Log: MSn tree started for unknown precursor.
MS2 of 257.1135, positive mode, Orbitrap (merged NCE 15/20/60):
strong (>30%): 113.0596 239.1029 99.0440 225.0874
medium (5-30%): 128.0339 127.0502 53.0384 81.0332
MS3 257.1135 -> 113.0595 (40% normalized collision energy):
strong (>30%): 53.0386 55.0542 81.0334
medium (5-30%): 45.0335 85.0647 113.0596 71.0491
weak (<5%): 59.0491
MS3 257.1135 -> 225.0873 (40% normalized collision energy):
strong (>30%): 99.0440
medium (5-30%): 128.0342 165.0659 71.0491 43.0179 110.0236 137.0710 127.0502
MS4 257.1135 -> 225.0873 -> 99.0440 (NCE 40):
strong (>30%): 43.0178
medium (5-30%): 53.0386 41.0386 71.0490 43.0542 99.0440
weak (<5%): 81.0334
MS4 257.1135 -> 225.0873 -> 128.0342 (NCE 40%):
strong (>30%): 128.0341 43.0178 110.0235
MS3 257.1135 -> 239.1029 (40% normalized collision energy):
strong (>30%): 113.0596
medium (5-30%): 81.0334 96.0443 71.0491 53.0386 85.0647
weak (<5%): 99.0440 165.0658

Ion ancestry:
C11H17N2O5+ -(C5H8N2O3)-> C6H9O2+
C11H17N2O5+ -(CH4O)-> C10H13N2O4+ -(C5H6N2O2)-> C5H7O2+
C11H17N2O5+ -(CH4O)-> C10H13N2O4+ -(C5H7NO)-> C5H6NO3+
C11H17N2O5+ -(H2O)-> C11H15N2O4+
- Precursor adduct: [M+H]+
- Which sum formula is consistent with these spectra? C11H16N2O5
- SMILES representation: COCC(C)(CC(=O)O)NC(=O)c1cc(C)on1
